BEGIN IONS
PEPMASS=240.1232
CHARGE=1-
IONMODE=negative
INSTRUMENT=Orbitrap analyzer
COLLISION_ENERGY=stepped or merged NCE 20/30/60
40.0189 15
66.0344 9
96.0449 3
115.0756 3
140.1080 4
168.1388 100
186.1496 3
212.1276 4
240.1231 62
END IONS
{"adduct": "[M-H]-", "neutral_mass": "241.1314", "precursor_ion": "C12H18NO4-", "neutral_losses": "CO (carbon monoxide) to 212.1276", "formula": "C12H19NO4", "rdbe": "4", "class": "Amino acids, peptides, and analogues", "groups": "carboxylic acid; amide; ketone; pyrrolidine", "smiles": "OC(=O)C1CCCN1C(=O)C(=O)C(C)(C)CC"}
